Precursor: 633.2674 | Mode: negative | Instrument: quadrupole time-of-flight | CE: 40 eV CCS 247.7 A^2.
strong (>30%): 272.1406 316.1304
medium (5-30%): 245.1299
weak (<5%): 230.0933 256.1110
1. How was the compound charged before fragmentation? [2M-H]-
2. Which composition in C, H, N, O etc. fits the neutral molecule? C16H19N3O4
3. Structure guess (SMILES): COc1cc(C(=O)Nc2cnn(C(C)(C)C(=O)O)c2)ccc1C
4. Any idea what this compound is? 2-[4-(3-methoxy-4-methylbenzamido)-1H-pyrazol-1-yl]-2-methylpropanoic acid
